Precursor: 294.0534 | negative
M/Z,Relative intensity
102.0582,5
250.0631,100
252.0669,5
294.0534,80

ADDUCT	[M-H]-
CANDIDATE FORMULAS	C14H14ClNO4 (-1.6 ppm), C9H14ClF4NO3 (+2.9 ppm), C15H10ClN5 (-6.1 ppm), C16H10FN3S (+9.3 ppm), C9H18N3O2PS2 (+9.7 ppm); 51 CHNOPSFCl formulas within 10 ppm
FORMULA	C14H14ClNO4
NEUTRAL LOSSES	CO2 (carbon dioxide) to 250.0631
NAME	3-chloro-5-{7-oxabicyclo[2.2.1]heptane-2-amido}benzoic acid
SMILES	OC(=O)c1cc(Cl)cc(NC(=O)C2CC3CCC2O3)c1
INSTRUMENT	Bruker timsTOF Pro 2
COLLISION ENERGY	stepped 20/40/60 eV
CCS	185.5
